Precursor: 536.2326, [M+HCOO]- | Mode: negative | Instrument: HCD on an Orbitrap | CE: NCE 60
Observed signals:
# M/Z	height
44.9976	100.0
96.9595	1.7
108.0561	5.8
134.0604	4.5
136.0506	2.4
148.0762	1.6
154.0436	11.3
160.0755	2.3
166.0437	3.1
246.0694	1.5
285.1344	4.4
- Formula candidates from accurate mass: C27H33N5O2S (-2.2 ppm), C25H27F2N9 (-2.8 ppm), C16H38FN7O5S2 (-3.2 ppm); 96 CHNOPSFCl formulas within 5 ppm
- Formula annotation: C27H33N5O2S
- So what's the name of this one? 2-({6-[4-(2-METHOXYPHENYL)PIPERAZIN-1-YL]PYRIMIDIN-4-YL}SULFANYL)-N-(4-PHENYLBUTAN-2-YL)ACETAMIDE
- Enter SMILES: COc1ccccc1N1CCN(c2cc(SCC(=O)NC(C)CCc3ccccc3)ncn2)CC1
